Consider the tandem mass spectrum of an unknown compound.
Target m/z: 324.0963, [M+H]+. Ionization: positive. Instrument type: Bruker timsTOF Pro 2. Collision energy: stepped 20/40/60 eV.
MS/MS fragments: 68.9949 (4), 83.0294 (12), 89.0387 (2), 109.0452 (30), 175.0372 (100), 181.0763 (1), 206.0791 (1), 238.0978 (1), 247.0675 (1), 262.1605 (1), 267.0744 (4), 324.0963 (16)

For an [M+H]+ ion, the uncharged species has mass 324.0963 - 1.0073 = 323.0890 Da.
Accurate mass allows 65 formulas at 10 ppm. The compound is C15H12F3N3O2 (+2.7 ppm, 10 rings plus double bonds).
Assigned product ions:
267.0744 C13H10F3N2O+, loss of C2H3NO
175.0372 C8H6F3O+, loss of C7H7N3O
68.9949 CF3+, loss of C14H13N3O2
Pretty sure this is 4-cyano-N-methyl-N-{[3-(trifluoromethoxy)phenyl]methyl}-1H-pyrrole-2-carboxamide, C15H12F3N3O2, SMILES CN(Cc1cccc(OC(F)(F)F)c1)C(=O)c1cc(C#N)c[nH]1.
